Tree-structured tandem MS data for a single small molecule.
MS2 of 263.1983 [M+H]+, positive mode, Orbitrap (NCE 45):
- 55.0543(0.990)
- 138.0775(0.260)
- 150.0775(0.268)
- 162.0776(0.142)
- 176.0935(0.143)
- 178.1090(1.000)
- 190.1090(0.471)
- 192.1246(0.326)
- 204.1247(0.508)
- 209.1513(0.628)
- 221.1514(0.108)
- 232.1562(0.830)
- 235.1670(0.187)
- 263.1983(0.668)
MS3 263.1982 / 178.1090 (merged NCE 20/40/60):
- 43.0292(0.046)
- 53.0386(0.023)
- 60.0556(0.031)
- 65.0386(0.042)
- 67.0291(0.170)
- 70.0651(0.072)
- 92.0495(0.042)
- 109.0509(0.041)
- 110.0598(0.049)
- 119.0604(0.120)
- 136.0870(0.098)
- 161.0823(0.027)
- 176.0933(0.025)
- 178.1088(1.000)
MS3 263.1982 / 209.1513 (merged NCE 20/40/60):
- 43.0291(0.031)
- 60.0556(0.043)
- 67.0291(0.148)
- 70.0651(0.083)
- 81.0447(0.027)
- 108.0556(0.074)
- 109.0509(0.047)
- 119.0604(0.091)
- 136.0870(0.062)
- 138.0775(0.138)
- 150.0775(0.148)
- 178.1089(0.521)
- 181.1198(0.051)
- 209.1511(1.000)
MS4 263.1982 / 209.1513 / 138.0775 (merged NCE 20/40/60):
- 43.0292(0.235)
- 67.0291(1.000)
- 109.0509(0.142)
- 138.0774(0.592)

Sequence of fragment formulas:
C13H23N6+, minus C5H11N gives C8H12N5+
C13H23N6+, minus C4H6 gives C9H17N6+, minus C4H9N gives C5H8N5+
Chemical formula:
C13H22N6
Which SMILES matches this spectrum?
N1(c2cc(NCC3CC3)nc(N)n2)CCC(NC)C1
Identify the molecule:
Adriforant
